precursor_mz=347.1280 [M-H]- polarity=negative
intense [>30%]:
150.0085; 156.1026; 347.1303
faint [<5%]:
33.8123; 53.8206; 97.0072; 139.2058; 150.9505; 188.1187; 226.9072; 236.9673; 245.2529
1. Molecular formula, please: C17H21ClN4O2
2. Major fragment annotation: 156.1026 C8H14NO2-
3. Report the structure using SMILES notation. CC1CCC(C(=O)O)C(C)N1Cc1cn(-c2ccc(Cl)cc2)nn1
4. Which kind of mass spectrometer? Bruker timsTOF Pro 2
5. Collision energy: stepped 20/40/60 eV
6. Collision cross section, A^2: 192.3
